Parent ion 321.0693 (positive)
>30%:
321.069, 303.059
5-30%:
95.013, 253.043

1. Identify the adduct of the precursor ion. [M+H]+
2. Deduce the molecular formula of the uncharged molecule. C18H12N2O2S
3. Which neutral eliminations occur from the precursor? H2O (water) to 303.059
4. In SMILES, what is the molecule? O=C(Nc1ccccc1-c1nc2ccccc2s1)c1ccco1
5. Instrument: Orbitrap ID-X
6. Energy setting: NCE 20
